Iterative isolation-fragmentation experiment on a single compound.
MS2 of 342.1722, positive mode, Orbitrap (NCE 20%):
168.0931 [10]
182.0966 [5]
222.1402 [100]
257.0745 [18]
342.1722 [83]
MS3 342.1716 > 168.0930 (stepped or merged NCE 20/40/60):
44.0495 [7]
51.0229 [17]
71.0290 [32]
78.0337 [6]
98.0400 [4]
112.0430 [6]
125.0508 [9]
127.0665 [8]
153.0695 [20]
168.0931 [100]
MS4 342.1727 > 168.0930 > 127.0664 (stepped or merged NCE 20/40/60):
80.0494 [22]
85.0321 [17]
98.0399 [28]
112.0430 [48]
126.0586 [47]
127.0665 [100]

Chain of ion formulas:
C18H21FN5O+ -(C10H10N2O)-> C8H11FN3+ -(C2H3N)-> C6H8FN2+
adduct: [M+H]+
formula: C18H20FN5O
smiles: CCc1ncnc(N2CCCC(COc3cc(C#N)ccn3)C2)c1F
